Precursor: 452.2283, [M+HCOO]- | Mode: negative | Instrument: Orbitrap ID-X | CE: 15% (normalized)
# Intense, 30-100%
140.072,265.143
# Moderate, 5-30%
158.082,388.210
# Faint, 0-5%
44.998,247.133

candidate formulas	C22H33NO6 (-1.7 ppm), C18H35ClFN5S (+3.7 ppm), C15H30F5N5O2 (-4.6 ppm), C23H29N5O2 (-5.0 ppm); 24 CHNOPSFCl formulas within 5 ppm
formula	C22H33NO6
fragments	247.133 C15H19O3-, 158.082 C7H12NO3-, 140.072 C7H10NO2-
class	Organoheterocyclic compounds > Naphthofurans
np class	Terpenoids / Sesquiterpenoids / Drimane sesquiterpenoids
smiles	CC(=O)NC(C(=O)OC1CCC(C)(C)C2CC=C3C(=O)OCC3(O)C12C)C(C)C
name	Berkedrimane B
